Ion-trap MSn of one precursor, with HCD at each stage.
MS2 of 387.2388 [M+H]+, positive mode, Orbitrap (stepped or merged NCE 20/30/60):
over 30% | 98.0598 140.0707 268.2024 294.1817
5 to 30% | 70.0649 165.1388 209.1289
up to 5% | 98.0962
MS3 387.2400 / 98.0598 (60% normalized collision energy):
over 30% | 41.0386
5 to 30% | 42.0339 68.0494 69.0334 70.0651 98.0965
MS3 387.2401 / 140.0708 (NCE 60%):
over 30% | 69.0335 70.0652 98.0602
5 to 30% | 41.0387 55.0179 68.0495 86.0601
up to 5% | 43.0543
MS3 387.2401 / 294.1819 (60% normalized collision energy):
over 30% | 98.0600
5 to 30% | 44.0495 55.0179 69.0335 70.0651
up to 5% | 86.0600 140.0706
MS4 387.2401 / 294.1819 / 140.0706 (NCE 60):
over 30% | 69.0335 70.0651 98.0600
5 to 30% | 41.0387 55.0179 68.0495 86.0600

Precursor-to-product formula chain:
C21H31N4O3+, minus C16H23N3O2 gives C5H8NO+
C21H31N4O3+, minus C14H21N3O gives C7H10NO2+
C21H31N4O3+, minus C6H7N gives C15H24N3O3+, minus C8H14N2O gives C7H10NO2+
{"formula": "C21H30N4O3", "smiles": "CN(CC1CCN(C(=O)Nc2ccccc2)CC1)C(=O)CCN1CCCC1=O"}
